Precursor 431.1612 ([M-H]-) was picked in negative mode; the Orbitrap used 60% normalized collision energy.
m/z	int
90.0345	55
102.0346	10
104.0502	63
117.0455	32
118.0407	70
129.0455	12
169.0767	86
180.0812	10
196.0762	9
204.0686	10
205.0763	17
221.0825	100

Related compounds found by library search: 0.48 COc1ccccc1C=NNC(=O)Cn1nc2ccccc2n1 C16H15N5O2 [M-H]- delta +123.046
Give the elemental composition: C26H20N6O
Assigned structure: O=C(Cn1nnc(-c2ccncc2)c1-c1ccccc1)Nc1ccc(-c2ccccc2)cn1
Give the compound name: IWP-O1
